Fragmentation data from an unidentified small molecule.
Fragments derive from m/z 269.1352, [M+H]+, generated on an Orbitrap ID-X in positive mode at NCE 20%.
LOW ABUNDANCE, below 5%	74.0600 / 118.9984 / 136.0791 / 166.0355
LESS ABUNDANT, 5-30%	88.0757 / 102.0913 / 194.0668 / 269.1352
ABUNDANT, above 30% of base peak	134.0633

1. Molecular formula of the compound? C10H24N2O2S2
2. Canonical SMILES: CN(CCO)CCSSCCN(C)CCO
